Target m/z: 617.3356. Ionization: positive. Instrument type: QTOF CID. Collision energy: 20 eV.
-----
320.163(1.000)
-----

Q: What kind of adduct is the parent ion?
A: [2M+Na]+
Q: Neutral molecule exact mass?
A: 297.1729
Q: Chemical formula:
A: C19H23NO2
